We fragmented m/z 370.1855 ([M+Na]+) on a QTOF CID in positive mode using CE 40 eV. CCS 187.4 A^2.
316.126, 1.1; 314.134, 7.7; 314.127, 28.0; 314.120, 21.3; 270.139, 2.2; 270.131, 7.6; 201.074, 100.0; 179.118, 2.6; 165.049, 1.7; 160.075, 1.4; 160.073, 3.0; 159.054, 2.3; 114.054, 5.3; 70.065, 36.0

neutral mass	347.1957
candidate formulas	C12H28F3N5OS (-1.1 ppm), C17H25N5O3 (+1.6 ppm), C11H26N9O2P (+4.5 ppm), C12H25F4N5O2 (+5.3 ppm), C17H28ClF2N3 (+6.6 ppm); 23 CHNOPSFCl formulas within 10 ppm
formula	C17H25N5O3
groups	carbamate, pyrazole
smiles	C1(NC(=O)OC(C)(C)C)(c2noc(Cn3nc(C)cc3C)n2)CCC1
name	tert-butyl N-(1-{5-[(3,5-dimethyl-1H-pyrazol-1-yl)methyl]-1,2,4-oxadiazol-3-yl}cyclobutyl)carbamate
